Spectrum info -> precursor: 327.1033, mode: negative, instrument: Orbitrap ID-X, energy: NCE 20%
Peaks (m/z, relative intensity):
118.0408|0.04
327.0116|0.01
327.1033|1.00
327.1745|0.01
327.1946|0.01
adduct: [M-H]-
formula: C15H16N6OS
smiles: O=C(NC1CCN(c2nccs2)CC1)c1ccc2[nH]cnc2n1
